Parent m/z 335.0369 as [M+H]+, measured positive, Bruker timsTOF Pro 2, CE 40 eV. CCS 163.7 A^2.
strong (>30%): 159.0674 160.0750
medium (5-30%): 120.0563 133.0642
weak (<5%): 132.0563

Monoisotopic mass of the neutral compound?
334.0291
Parent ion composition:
C14H12ClN4O2S+
Key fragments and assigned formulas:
159.0674 C8H7N4+
The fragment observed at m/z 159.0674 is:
C8H7N4+
Interpret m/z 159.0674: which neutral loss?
C6H5ClO2S
Which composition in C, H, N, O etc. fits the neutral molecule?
C14H11ClN4O2S
Calculate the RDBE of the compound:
11
Structural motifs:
sulfonamide; benzene ring; pyridine; pyrazole; aryl chloride
What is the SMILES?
O=S(=O)(Nc1cccnc1-n1cccn1)c1ccccc1Cl
